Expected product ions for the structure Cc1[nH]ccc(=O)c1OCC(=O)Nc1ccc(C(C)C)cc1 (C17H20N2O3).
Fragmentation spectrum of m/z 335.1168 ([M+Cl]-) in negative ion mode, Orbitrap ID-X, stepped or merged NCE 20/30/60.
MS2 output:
# s [> 30 %]
123.0325 299.1396 [C17H19N2O3-]
# m [5–30 %]
96.0451 [C5H6NO-] 108.0455 [C6H6NO-] 124.0403 [C6H6NO2-] 134.0975 [C9H12N-] 136.0401 [C7H6NO2-] 138.0555 [C7H8NO2-] 158.0971 [C11H12N-] 164.0346 [C8H6NO3-]
